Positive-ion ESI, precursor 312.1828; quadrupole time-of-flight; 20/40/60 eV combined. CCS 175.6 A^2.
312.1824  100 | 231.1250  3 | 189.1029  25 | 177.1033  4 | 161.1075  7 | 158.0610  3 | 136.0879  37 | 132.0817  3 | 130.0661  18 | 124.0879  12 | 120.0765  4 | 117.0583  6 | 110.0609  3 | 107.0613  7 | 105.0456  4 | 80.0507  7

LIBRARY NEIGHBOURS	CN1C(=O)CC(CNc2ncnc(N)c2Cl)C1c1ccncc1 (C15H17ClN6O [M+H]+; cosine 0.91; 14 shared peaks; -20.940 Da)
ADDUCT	[M+H]+
FORMULA	C17H21N5O
FRAGMENTS	189.1029 C11H13N2O+, 161.1075 C10H13N2+, 136.0879 C7H10N3+, 130.0661 C9H8N+, 124.0879 C6H10N3+, 117.0583 C8H7N+, 107.0613 C6H7N2+, 80.0507 C5H6N+
SMILES	n1cc(C)c(C)nc1NCC1CC(=O)N(C)C1c1ccncc1
